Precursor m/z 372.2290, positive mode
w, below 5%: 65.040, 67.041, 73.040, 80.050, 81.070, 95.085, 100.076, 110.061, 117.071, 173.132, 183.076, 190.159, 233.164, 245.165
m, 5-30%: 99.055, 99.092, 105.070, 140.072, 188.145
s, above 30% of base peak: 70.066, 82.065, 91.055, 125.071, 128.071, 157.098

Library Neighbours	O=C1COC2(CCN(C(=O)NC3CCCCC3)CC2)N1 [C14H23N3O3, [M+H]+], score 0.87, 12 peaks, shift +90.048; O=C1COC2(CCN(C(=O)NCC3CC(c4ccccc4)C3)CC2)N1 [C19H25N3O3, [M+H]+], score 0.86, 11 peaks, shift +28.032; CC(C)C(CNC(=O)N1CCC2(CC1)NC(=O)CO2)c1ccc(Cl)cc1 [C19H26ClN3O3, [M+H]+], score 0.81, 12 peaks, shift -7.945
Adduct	[M+H]+
Formula	C21H29N3O3
Precursor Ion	C21H30N3O3+
Diagnostic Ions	91.055 = benzyl/tropylium
Smiles	O=C1COC2(CCN(C(=O)NCC3(Cc4ccccc4)CCCC3)CC2)N1
Instrument	Bruker timsTOF Pro 2
Collision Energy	40 eV
Ccs	192.8
